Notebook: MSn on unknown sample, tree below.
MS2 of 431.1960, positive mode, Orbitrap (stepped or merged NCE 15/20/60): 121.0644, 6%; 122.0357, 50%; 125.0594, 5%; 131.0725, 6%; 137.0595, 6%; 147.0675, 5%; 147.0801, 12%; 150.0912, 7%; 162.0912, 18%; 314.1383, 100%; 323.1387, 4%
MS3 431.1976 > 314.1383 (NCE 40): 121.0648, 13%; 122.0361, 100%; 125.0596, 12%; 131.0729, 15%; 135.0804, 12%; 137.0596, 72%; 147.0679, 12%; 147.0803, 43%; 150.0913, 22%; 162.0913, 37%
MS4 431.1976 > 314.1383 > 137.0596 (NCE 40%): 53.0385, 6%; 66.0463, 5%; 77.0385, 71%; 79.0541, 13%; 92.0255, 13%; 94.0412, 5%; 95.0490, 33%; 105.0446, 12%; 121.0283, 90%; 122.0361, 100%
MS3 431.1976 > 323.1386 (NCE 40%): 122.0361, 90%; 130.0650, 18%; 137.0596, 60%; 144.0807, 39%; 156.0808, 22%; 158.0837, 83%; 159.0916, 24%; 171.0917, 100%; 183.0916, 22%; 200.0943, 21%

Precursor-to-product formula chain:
C26H27N2O4+ -(C8H7N)-> C18H20NO4+ -(C10H11NO2)-> C8H9O2+
C26H27N2O4+ -(C7H8O)-> C19H19N2O3+
{"adduct": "[M+H]+", "formula": "C26H26N2O4", "name": "N-[2-(1H-indol-3-yl)-2-(4-methoxyphenyl)ethyl]-2-(2-methoxyphenoxy)acetamide", "smiles": "c1(OC)ccc(C(CNC(=O)COc2ccccc2OC)c2c[nH]c3ccccc23)cc1"}
